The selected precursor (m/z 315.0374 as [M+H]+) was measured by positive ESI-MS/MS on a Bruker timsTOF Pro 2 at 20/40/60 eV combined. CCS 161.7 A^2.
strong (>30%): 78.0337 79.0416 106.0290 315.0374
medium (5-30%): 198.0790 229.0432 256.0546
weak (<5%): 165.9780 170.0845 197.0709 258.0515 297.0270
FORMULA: C14H10N4OS2
SMILES: O=C(Nc1ccc(Sc2nncs2)cc1)c1ccncc1
